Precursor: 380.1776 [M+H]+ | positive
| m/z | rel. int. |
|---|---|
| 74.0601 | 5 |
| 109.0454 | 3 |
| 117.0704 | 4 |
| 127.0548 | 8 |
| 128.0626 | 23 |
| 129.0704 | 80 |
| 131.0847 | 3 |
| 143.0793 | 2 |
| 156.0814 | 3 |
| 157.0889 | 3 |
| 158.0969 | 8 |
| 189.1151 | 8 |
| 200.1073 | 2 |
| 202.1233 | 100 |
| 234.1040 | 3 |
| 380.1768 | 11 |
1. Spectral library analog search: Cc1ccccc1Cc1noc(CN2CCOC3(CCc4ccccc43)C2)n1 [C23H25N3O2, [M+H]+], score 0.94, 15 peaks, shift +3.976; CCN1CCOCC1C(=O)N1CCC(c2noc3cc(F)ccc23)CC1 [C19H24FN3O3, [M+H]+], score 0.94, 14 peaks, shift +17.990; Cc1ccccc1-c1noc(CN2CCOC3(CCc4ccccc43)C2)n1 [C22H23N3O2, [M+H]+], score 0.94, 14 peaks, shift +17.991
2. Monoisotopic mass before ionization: 379.1696
3. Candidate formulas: C22H22FN3O2 (+1.9 ppm), C19H26ClF4N (+3.5 ppm), C15H19F2N9O (+6.0 ppm), C14H29ClF3N3OS (+8.2 ppm); 78 CHNOPSFCl formulas within 10 ppm
4. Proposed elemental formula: C22H22FN3O2
5. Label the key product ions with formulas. 189.1151 C12H15NO+; 158.0969 C11H12N+; 129.0704 C10H9+
6. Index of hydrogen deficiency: 13
7. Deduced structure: c1ccc2c(c1)C1(CC2)CN(Cc2nc(Cc3cccc(F)c3)no2)CCO1
8. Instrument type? Bruker timsTOF Pro 2
9. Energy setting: 20/40/60 eV combined
10. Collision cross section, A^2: 188.6
